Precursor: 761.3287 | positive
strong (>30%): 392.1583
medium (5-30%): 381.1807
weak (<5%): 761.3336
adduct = [2M+Na]+
formula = C20H23N3O4
instrument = Bruker timsTOF Pro 2
collision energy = 20 eV
ccs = 264.1
